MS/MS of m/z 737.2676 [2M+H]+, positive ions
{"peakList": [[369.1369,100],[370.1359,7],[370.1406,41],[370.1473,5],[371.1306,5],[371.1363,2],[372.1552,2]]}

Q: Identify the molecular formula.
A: C19H20N4O2S
Q: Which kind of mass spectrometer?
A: Bruker timsTOF Pro 2
Q: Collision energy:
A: 40 eV
Q: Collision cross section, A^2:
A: 253.3
